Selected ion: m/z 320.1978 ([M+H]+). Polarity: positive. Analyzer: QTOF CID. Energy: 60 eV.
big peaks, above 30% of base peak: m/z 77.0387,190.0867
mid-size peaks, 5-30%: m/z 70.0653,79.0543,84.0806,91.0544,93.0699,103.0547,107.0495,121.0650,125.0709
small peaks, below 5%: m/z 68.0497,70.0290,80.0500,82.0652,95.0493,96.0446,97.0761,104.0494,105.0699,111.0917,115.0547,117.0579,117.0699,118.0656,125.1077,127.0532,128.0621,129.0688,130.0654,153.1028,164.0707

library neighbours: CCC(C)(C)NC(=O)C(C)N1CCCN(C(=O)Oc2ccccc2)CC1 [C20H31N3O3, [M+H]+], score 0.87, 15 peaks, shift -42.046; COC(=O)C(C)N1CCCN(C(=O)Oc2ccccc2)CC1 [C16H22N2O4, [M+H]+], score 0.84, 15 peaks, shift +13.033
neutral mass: 319.1896
candidate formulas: C17H25N3O3 (+2.9 ppm), C11H26N7O2P (+6.2 ppm), C12H25F4N3O2 (+7.0 ppm), C17H28ClF2N (+8.4 ppm); 17 CHNOPSFCl formulas within 10 ppm
formula: C17H25N3O3
fragments: 190.0867 C11H12NO2+; 125.0709 C6H9N2O+; 107.0495 C7H7O+; 84.0806 C5H10N+; 77.0387 C6H5+
smiles: CC(C(=O)N(C)C)N1CCCN(C(=O)Oc2ccccc2)CC1
name: phenyl 4-[1-(dimethylcarbamoyl)ethyl]-1,4-diazepane-1-carboxylate
